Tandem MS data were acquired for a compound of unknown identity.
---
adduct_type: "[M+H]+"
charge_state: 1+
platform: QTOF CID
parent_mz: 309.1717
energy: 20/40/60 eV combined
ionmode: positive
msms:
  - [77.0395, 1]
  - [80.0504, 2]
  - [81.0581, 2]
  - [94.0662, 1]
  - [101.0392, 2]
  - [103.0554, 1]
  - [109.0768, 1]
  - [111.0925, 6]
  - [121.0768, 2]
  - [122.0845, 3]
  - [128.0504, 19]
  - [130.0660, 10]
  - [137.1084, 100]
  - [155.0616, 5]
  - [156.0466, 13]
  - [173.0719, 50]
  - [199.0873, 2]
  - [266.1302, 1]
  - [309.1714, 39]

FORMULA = C18H20N4O
SMILES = c1(C)c(C(C)NC(=O)c2cccc3ncccc23)c(C)nn1C
